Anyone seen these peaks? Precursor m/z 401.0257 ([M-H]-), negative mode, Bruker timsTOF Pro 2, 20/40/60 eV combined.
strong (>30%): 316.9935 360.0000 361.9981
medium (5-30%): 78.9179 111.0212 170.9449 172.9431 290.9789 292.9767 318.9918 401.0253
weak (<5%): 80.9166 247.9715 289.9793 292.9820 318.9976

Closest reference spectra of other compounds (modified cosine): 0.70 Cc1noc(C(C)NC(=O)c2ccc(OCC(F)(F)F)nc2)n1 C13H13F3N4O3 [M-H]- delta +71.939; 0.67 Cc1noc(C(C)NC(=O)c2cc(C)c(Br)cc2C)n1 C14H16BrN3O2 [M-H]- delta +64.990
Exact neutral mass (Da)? 402.0328
Molecular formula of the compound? C17H15BrN4O3
Major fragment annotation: 316.9935 C14H10BrN2O2-, 290.9789 C12H8BrN2O2-, 247.9715 C11H7BrNO-, 170.9449 C6H4BrO-, 78.9179 Br-
What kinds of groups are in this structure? amide, benzene ring, pyridine, aryl bromide
Enter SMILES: Cc1noc(C(C)NC(=O)c2ccc(Oc3ccc(Br)cc3)nc2)n1
